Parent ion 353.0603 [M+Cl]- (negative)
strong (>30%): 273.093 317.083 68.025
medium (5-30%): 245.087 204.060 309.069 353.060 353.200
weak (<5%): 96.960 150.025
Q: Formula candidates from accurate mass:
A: C11H23ClO6S (+1.6 ppm), C13H14N6O2S (+3.2 ppm), C9H19FN2O7S (+3.8 ppm); 34 CHNOPSFCl formulas within 5 ppm
Q: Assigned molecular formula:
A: C13H14N6O2S
Q: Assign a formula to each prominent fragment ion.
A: 317.083 C13H13N6O2S-, 273.093 C12H13N6S-, 68.025 C2H2N3-
Q: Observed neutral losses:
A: ClH (hydrogen chloride) to 317.083
Q: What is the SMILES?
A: CCc1cc2c(NCCn3cc(C(=O)O)nn3)ncnc2s1
Q: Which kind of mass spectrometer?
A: Orbitrap ID-X
Q: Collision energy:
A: NCE 15/20/60 merged
